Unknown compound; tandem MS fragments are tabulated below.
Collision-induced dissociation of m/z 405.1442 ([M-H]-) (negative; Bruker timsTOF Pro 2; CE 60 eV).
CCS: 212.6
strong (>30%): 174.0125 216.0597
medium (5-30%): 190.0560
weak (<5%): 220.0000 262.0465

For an [M-H]- ion, the uncharged species has mass 405.1442 + 1.0073 = 406.1515 Da.
Elemental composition C19H26N4O2S2 (+4.3 ppm, RDBE 9), picked from 159 formulas within 10 ppm.
Key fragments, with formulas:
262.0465 C12H12N3S2-, loss of C7H13NO2
220.0000 C9H6N3S2-, loss of C10H19NO2
216.0597 C11H10N3S-, loss of C8H15NO2S
190.0560 C10H10N2S-, loss of C9H15N2O2S
174.0125 C8H4N3S-, loss of C11H21NO2S
Substructures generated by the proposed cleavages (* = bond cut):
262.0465 *CSc1nc(N)c2c3c(sc2n1)CC(C)CC3
216.0597 *c1nc(N)c2c3c(sc2n1)CC(C)CC3
Identified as CC1CCc2c(sc3nc(SCC(=O)N4CC(C)OC(C)C4)nc(N)c23)C1 (molecular formula C19H26N4O2S2).
